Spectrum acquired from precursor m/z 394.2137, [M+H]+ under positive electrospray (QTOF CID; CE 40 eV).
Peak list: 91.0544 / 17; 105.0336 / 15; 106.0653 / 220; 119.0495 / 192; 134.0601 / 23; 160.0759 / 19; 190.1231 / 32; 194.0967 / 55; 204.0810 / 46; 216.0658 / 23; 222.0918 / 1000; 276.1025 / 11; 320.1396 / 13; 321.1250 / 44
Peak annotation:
321.1250 C19H17N2O3+, 190.1231 C12H16NO+, 119.0495 C8H7O+, 106.0653 C7H8N+
Elemental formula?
C23H27N3O3
Unsaturation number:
12
List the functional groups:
amide, lactam, benzene ring
Structure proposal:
CCC(C)NC(=O)c1cccc(CNC(=O)C2CC(=O)N(c3ccccc3)C2)c1
